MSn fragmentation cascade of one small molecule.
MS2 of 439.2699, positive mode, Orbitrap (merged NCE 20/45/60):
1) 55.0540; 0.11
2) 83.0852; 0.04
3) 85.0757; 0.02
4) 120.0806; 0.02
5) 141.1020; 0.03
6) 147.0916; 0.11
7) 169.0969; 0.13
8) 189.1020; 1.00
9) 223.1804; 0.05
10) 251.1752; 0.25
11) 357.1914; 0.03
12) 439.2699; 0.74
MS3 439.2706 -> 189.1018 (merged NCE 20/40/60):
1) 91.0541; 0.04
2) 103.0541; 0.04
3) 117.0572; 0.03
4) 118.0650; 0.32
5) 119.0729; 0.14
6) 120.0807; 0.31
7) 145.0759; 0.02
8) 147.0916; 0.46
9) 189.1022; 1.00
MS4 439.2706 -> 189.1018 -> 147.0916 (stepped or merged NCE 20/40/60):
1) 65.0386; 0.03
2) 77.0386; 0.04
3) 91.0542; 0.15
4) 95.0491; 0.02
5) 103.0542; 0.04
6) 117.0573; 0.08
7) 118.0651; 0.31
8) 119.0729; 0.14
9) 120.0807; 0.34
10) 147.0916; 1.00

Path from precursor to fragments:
C25H35N4O3+ -(C14H22N2O2)-> C11H13N2O+ -(C2H2O)-> C9H11N2+
Question: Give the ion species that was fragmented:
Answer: [M+H]+
Question: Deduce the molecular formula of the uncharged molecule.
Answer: C25H34N4O3
Question: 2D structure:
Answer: CC(=O)N1CCc2cc(N3CC(C(=O)N4CCN(C5CCCCC5)CC4)CC3=O)ccc21
Question: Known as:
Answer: 1-(1-ACETYL-2,3-DIHYDRO-1H-INDOL-5-YL)-4-(4-CYCLOHEXYLPIPERAZINE-1-CARBONYL)PYRROLIDIN-2-ONE
